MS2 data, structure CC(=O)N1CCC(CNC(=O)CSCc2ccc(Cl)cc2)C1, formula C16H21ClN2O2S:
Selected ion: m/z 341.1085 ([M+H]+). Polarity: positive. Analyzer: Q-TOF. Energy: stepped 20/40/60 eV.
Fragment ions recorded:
89.0392/6%,99.0005/4%,125.0160/100%,143.1186/5%,281.0882/4%,299.0987/11%,341.1099/46%
CCS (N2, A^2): 170.5
